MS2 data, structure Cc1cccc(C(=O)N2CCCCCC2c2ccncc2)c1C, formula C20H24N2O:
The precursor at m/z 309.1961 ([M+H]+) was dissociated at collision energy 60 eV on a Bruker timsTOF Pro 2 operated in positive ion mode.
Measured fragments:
mass/charge I(rel)      Annotation
-----------------------------------
77.039      21          C6H5+
79.054      24          C6H7+
80.050      15          C5H6N+
93.057      5           C6H7N+
103.054     16          C8H7+
105.070     100         C8H9+
107.060     5           C6H7N2+
117.057     2           C8H7N+
118.065     4           C8H8N+
130.065     4           C9H8N+
132.082     4           C9H10N+
133.065     25          C9H9O+
133.077     5           C8H9N2+
147.092     4           C9H11N2+
175.122     5           C11H15N2+
CCS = 179.7
